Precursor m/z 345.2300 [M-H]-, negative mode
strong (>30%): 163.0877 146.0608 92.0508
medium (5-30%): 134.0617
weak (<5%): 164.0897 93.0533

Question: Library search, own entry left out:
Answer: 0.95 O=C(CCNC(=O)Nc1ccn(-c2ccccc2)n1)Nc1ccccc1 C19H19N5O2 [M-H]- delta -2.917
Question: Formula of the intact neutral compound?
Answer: C19H30N4O2
Question: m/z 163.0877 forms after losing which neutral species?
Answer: C10H18N2O
Question: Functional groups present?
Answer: amide, tertiary amine, urea, benzene ring, pyrrolidine
Question: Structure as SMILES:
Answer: N1(CC(C)C)CCC(CNC(=O)NCCC(=O)Nc2ccccc2)C1
Question: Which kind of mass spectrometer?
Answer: Bruker timsTOF Pro 2
Question: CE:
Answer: 40 eV
Question: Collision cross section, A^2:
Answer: 187.2
